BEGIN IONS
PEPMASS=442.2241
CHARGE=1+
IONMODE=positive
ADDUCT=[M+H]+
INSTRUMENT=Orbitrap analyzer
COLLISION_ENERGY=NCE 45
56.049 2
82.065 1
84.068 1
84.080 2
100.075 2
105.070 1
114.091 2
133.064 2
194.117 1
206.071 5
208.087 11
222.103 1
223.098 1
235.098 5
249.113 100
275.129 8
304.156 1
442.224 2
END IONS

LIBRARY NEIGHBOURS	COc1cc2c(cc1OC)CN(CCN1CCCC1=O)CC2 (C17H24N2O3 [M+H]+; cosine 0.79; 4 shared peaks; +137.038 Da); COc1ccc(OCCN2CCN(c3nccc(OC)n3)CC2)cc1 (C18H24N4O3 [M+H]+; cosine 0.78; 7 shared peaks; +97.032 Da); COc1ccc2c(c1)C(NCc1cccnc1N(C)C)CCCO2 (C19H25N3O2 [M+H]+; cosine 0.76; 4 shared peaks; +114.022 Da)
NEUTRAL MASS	441.2165
FORMULA	C26H27N5O2
PRECURSOR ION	C26H28N5O2+
FRAGMENTS	275.129 C17H15N4+; 249.113 C15H13N4+; 235.098 C14H11N4+; 208.087 C13H10N3+; 206.071 C13H8N3+
RDBE	16
SMILES	C1CN(CC(O)COc2ccccc2)CCN1c1nc(-c2cccnc2)nc2ccccc12
